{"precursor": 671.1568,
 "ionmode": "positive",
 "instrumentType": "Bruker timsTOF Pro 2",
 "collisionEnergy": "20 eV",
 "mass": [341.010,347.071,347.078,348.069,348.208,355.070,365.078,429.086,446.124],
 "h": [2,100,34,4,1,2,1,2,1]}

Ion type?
[2M+Na]+
Formula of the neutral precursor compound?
C14H11F3N4O2
